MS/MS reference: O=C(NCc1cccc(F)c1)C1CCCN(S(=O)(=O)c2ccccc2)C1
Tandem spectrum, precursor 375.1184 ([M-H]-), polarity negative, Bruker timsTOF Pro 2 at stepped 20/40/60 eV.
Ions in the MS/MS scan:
63.962:3[O2S-] 77.040:7[C6H5-] 92.051:2[C6H6N-] 93.035:2[C6H5O-] 141.002:100[C6H5O2S-] 156.012:14[C6H6NO2S-] 182.028:3[C8H8NO2S-] 206.099:5[C12H13FNO-] 224.075:21[C11H14NO2S-] 311.156:2 375.119:87[C19H20FN2O3S-]
CCS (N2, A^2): 186.8
